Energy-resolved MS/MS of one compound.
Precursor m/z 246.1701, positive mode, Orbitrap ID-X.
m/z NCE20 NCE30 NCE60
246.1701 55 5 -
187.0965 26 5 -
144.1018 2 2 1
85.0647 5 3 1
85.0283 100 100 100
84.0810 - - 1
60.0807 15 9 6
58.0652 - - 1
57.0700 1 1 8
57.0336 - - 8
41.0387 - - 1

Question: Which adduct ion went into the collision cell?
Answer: [M]+
Question: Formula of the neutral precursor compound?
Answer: C12H24NO4+
Question: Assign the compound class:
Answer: Fatty Acyls / Fatty acid esters
Question: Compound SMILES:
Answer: C(CCC)C(=O)OC(CC(=O)O)C[N+](C)(C)C
Question: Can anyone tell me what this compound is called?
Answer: Valerylcarnitine
